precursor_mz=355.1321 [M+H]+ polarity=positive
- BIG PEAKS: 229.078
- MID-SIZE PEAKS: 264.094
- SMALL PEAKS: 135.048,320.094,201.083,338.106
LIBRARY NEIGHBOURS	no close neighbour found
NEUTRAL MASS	354.1241
FORMULA	C17H15FN6O2
PRECURSOR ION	C17H16FN6O2+
SMILES	NC(=O)c1cc(NC(=O)c2nn(-c3ccccc3F)c3c2CCC3)[nH]n1
INSTRUMENT	Bruker timsTOF Pro 2
COLLISION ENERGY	40 eV
CCS	188.4
